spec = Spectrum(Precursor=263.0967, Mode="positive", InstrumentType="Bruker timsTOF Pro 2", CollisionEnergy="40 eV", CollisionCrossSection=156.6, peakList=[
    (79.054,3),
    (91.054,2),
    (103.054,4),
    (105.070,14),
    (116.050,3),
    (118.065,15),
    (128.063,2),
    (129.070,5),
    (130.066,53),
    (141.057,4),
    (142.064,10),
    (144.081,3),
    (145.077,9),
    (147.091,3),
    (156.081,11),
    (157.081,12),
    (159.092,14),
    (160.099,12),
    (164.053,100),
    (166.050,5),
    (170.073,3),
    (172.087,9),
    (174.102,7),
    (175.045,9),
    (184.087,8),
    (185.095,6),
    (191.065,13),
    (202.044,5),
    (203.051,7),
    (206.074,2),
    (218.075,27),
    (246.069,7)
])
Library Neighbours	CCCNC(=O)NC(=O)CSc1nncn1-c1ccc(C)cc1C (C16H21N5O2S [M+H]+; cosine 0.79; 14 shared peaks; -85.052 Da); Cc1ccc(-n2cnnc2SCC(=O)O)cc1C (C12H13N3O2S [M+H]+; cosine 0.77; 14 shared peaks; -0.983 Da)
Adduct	[M+H]+
Neutral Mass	262.0888
Formula	C12H14N4OS
Fragments	246.069 C12H12N3OS+, 218.075 C11H12N3S+, 202.044 C10H8N3S+, 174.102 C10H12N3+, 172.087 C10H10N3+, 170.073 C10H8N3+, 105.070 C8H9+, 103.054 C8H7+
Neutral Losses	H3N (ammonia) to 246.069; CH3NO (formamide (or NH3 + CO)) to 218.075
Groups	amide; thioether; benzene ring
Smiles	Cc1ccc(-n2cnnc2SCC(N)=O)c(C)c1
